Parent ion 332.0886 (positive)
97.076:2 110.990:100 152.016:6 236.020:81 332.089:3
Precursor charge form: [M+H]+
Predicted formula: C16H17N3OS2
Structure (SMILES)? c1ccc(C(CNC(=O)c2cccs2)n2nc(C)cc2C)s1
MS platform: Orbitrap ID-X
Energy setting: stepped or merged NCE 15/20/60
